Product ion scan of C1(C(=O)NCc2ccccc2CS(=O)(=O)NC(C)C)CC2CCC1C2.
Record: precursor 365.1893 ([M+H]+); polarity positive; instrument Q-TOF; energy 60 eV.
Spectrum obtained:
67.054 11 C5H7+
77.039 4 C6H5+
91.055 13 C7H7+
93.070 23 C7H9+
95.086 100 C7H11+
117.058 2 C8H7N+
118.066 12 C8H8N+
120.081 43 C8H10N+
CCS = 187.0
